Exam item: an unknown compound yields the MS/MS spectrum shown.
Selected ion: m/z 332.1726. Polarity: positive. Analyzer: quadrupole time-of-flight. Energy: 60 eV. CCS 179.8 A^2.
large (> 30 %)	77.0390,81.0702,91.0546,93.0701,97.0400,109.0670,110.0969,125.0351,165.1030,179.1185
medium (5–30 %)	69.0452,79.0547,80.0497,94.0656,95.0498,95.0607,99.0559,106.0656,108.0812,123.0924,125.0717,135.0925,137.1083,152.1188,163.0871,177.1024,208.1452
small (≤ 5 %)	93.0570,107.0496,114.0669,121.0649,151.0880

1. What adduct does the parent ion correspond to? [M+H]+
2. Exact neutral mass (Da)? 331.1644
3. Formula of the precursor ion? C16H22N5O3+
4. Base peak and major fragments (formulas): 179.1185 C10H15N2O+, 165.1030 C9H13N2O+, 125.0351 C5H5N2O2+, 110.0969 C7H12N+, 97.0400 C4H5N2O+, 93.0701 C7H9+, 91.0546 C7H7+, 81.0702 C6H9+
5. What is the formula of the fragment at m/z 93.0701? C7H9+
6. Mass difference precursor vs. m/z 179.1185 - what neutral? C6H7N3O2
7. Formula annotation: C16H21N5O3
8. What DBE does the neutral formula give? 9
9. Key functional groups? amide, pyrrolidine, imidazole
10. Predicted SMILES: CCc1nnc(C23CCCC2CN(C(=O)c2c[nH]c(=O)n2C)C3)o1
